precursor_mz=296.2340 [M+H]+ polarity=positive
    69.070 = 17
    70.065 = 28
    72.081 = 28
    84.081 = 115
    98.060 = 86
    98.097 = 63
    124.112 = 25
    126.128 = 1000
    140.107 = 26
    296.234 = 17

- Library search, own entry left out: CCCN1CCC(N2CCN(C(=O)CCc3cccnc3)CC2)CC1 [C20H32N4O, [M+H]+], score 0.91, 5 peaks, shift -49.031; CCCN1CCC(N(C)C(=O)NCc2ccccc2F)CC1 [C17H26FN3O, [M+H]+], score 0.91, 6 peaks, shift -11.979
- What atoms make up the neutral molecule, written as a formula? C16H29N3O2
- Precursor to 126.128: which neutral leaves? C8H14N2O2
- Identify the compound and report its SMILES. CCCN1CCC(N(C)C(=O)CC2CCCC(=O)N2)CC1
- Which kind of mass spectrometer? Bruker timsTOF Pro 2
- Energy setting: 40 eV
- Collision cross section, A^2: 166.5
